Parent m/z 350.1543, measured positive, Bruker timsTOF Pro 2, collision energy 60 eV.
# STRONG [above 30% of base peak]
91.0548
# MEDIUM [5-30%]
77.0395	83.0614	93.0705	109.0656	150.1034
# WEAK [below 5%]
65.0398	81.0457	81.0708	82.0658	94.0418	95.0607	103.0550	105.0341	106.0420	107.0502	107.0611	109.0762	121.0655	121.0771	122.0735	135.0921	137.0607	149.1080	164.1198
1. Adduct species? [M+H]+
2. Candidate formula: C17H23N3O3S
3. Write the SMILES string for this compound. COc1ccc(C)cc1S(=O)(=O)N1CCCCC1c1ccnn1C
